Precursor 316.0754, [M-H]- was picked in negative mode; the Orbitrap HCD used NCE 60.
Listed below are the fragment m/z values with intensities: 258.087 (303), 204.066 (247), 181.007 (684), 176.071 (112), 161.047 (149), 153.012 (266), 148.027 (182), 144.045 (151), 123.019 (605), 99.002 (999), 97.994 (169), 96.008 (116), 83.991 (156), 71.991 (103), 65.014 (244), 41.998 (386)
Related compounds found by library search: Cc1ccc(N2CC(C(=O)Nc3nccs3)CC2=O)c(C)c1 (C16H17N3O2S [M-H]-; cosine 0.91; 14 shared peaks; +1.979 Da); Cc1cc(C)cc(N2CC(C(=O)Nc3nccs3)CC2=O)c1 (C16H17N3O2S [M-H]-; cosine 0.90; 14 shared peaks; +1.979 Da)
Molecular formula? C15H15N3O3S
Are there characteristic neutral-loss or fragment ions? 41.998 = cyanate
Detected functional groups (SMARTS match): amide, lactam, methoxy, benzene ring, thiazole
Suggested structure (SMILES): c1csc(NC(=O)C2CC(=O)N(c3ccccc3OC)C2)n1
